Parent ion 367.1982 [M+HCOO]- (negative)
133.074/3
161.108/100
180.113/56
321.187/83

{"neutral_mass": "322.2005", "formula": "C16H26N4O3", "smiles": "O=C(NCC1CCCOC1c1ccnn1CC)NC1CCOC1", "name": "1-{[(2RS,3SR)-2-(1-ethyl-1H-pyrazol-5-yl)oxan-3-yl]methyl}-3-[(3R)-oxolan-3-yl]urea", "instrument": "Bruker timsTOF Pro 2", "collision_energy": "40 eV", "ccs": "199.2"}
